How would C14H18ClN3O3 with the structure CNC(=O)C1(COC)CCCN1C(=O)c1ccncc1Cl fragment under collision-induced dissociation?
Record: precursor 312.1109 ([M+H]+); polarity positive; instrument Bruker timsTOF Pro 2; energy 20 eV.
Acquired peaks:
• 114.0108(4) "C5H5ClN+"
• 114.0917(8) "C6H12NO+"
• 139.9901(4) "C6H3ClNO+"
• 171.1137(3) "C8H15N2O2+"
• 235.1083(3)
• 239.0566(2) "C11H12ClN2O2+"
• 253.0743(51) "C12H14ClN2O2+"
• 280.0852(16) "C13H15ClN3O2+"
• 281.0819(5)
• 312.1115(100) "C14H19ClN3O3+"
